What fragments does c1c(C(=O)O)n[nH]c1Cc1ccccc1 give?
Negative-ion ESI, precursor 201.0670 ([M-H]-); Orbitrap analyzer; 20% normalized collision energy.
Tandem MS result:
# Product m/z,Abundance,Ion
201.067,6,C11H9N2O2-
157.077,100,C10H9N2-
116.050,87,
65.014,54,C3HN2-
40.019,5,
